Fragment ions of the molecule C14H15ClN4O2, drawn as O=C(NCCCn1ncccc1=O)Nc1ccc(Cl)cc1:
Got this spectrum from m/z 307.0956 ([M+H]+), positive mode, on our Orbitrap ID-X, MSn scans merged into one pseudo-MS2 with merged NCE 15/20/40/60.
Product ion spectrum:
180.0767; 542 C8H10N3O2+
137.0708; 999 C7H9N2O+
127.0499; 34
109.0395; 542 C5H5N2O+
97.0395; 168 C4H5N2O+
81.0446; 181 C4H5N2+
56.0131; 42 C2H2NO+
54.0338; 71 C3H4N+
53.0385; 34
41.0386; 53 C3H5+
